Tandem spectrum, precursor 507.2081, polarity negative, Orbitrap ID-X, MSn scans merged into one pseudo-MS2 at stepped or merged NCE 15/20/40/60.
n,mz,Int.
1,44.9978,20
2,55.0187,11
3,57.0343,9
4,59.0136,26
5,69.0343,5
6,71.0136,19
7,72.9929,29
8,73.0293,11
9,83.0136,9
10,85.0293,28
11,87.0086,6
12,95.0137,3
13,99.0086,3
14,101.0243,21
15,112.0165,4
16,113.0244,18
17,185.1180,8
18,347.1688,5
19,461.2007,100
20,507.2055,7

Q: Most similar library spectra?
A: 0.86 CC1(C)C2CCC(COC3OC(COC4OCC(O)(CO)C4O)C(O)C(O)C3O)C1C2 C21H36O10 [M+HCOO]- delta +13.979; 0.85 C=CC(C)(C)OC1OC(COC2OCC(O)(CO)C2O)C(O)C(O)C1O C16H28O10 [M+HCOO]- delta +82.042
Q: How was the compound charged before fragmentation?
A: [M+HCOO]-
Q: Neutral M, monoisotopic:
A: 462.2101
Q: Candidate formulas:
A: C21H34O11 (-0.5 ppm), C21H33F2N2O5P (+0.8 ppm), C15H35FN6O5S2 (+1.0 ppm), C18H26N10O5 (+2.5 ppm), C25H32ClFN2O3 (+2.9 ppm); 95 CHNOPSFCl formulas within 5 ppm
Q: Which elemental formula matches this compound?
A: C21H34O11
Q: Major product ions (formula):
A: 461.2007 C21H33O11-; 113.0244 C5H5O3-; 71.0136 C3H3O2-; 59.0136 C2H3O2-; 55.0187 C3H3O-
